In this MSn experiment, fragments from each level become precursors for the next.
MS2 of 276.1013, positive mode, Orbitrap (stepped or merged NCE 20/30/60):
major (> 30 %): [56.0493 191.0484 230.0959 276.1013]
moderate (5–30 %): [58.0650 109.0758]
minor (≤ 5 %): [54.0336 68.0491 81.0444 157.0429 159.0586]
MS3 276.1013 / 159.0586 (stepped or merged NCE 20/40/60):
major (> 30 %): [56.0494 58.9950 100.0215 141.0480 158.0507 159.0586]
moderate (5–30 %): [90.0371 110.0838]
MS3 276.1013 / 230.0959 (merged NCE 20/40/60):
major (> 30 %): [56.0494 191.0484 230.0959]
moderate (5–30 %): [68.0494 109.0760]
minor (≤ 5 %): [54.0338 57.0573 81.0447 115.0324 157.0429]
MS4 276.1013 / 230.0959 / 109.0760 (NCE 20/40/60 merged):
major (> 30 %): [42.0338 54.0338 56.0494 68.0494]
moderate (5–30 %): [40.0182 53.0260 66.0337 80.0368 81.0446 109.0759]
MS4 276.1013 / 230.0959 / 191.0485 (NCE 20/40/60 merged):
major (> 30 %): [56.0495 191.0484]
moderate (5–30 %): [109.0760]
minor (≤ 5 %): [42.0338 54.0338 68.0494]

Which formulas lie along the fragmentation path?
C10H18N3O4S+, minus CH2O2 gives C9H16N3O2S+, minus C3H7NO2S gives C6H9N2+
Ion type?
[M+H]+
Neutral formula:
C10H17N3O4S
Any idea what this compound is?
(2S)-2-(N-methyl-1-ethyl-2-methyl-1H-imidazole-4-sulfonamido)propanoic acid
Annotation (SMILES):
CCn1cc(S(=O)(=O)N(C)C(C)C(=O)O)nc1C
